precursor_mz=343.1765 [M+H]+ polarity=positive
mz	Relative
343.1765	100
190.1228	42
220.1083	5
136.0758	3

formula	C18H22N4O3
fragments	220.1083 C11H14N3O2+; 190.1228 C12H16NO+; 136.0758 C8H10NO+
smiles	COc1ccccc1N1CCC(NC(=O)c2ccc(=O)n(C)n2)CC1
instrument	Orbitrap ID-X
collision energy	NCE 20%
